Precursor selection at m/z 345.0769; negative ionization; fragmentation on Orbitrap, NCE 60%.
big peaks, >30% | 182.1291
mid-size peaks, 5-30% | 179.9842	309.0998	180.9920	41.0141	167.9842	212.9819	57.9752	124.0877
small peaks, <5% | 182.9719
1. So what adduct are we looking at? [M+Cl]-
2. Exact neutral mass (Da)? 310.1075
3. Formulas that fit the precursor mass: C11H17F3N4OS (-0.1 ppm), C9H19F4N2O3P (+1.8 ppm), C13H21ClF2N2S (-2.3 ppm), C10H16F2N4O5 (-4.4 ppm); 22 CHNOPSFCl formulas within 5 ppm
4. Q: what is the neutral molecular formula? C11H17F3N4OS
5. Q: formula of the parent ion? C11H17ClF3N4OS-
6. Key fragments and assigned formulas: 309.0998 C11H16F3N4OS-; 179.9842 C4HF3N3S-; 167.9842 C3HF3N3S-
7. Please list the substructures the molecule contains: tertiary amine, morpholine, trifluoromethyl
8. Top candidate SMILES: C(F)(F)(F)c1nsc(NCCN2CCOC(C)(C)C2)n1
